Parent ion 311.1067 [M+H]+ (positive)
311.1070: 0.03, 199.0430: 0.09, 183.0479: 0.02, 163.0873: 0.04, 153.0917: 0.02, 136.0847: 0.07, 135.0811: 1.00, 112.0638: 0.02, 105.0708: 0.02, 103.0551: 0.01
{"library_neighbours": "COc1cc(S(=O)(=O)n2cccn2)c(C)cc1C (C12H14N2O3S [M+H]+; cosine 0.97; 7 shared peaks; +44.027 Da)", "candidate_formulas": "C6H18Cl2F2N8 (-1.7 ppm), C14H18N2O4S (+2.2 ppm), C16H20Cl2N2 (-3.0 ppm); 54 CHNOPSFCl formulas within 10 ppm", "formula": "C14H18N2O4S", "fragments": "199.0430 C9H11O3S+; 135.0811 C9H11O+", "rdbe": "7", "name": "N-(3,5-dimethyl-1,2-oxazol-4-yl)-2-methoxy-3,5-dimethylbenzene-1-sulfonamide", "smiles": "COc1c(C)cc(C)cc1S(=O)(=O)Nc1c(C)noc1C", "instrument": "Bruker timsTOF Pro 2", "collision_energy": "20 eV", "ccs": "170.9"}
